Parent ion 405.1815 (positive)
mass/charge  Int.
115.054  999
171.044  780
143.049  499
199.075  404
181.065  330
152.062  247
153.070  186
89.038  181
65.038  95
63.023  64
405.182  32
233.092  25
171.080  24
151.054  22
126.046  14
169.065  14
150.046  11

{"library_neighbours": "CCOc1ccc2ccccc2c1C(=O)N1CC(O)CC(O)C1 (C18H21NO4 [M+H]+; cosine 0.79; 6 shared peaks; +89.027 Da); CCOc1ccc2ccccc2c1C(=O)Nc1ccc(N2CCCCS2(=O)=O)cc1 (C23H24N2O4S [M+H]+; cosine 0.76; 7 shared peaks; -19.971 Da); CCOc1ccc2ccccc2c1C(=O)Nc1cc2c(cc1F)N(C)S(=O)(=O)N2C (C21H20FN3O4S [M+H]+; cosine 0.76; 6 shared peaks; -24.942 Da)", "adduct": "[M+H]+", "candidate_formulas": "C24H24N2O4 (+1.5 ppm), C25H20N6 (-1.8 ppm), C20H31F2O2PS (-2.0 ppm), C10H27ClFN10O2P (+3.4 ppm), C16H28F4N2O3S (-3.6 ppm); 61 CHNOPSFCl formulas within 5 ppm", "formula": "C24H24N2O4", "precursor_ion": "C24H25N2O4+", "fragments": "199.075 C13H11O2+; 181.065 C13H9O+; 171.044 C11H7O2+; 143.049 C10H7O+; 115.054 C9H7+", "smiles": "CCOc1ccc2ccccc2c1C(=O)Nc1ccc(N2CCCC2=O)c(OC)c1", "instrument": "Orbitrap ID-X, MSn scans merged into one pseudo-MS2", "collision_energy": "merged NCE 20/30/40/60"}
